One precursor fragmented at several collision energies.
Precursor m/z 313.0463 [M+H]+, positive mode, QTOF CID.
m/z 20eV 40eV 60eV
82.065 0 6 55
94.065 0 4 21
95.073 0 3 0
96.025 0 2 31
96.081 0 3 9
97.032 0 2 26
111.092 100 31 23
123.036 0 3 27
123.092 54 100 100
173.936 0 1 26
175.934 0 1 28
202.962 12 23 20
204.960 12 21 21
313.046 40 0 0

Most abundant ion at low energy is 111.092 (C6H11N2+); at high energy it is 123.092 (C7H11N2+).
1. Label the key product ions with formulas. 202.962 C6H5BrFN2+; 173.936 C5H2BrFN+; 123.092 C7H11N2+; 123.036 C6H4FN2+; 111.092 C6H11N2+; 97.032 C5H4FN+; 96.025 C5H3FN+; 94.065 C6H8N+
2. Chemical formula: C12H14BrFN4
3. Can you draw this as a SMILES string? Cc1nn(C)c(C)c1CNc1ncc(F)cc1Br
4. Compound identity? 3-bromo-5-fluoro-N-[(1,3,5-trimethyl-1H-pyrazol-4-yl)methyl]pyridin-2-amine
